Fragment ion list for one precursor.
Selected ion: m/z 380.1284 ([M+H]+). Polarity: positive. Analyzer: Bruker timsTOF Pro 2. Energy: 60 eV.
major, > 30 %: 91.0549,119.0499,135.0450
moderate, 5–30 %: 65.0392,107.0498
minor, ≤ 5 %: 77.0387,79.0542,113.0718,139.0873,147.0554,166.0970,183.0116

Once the [M+H]+ adduct is accounted for, M = 380.1284 - 1.0073 = 379.1211 Da.
119 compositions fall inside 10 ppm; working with C17H21N3O5S (+2.5 ppm; RDBE 9).
Interpretation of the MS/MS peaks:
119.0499 C8H7O+, loss of C9H15N3O4S
107.0498 C7H7O+, loss of C10H15N3O4S
91.0549 C7H7+, loss of C10H15N3O5S; benzyl/tropylium
65.0392 C5H5+, loss of C12H17N3O5S
Substructure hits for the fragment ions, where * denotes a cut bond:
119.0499 *c1ccc2c(c1)CCO2
Our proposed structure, CC(C)c1nnc(C2CN(S(=O)(=O)c3ccc4c(c3)CCO4)CCO2)o1, matches the formula C17H21N3O5S.
